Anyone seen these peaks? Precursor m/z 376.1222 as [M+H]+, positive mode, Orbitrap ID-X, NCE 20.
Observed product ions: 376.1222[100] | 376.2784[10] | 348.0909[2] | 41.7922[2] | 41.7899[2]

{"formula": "C19H19ClFN3O2", "smiles": "CCOc1cc2ncnc(NCc3c(F)cccc3Cl)c2cc1OCC", "name": "N-(2-chloro-6-fluorobenzyl)-6,7-diethoxyquinazolin-4-amine"}
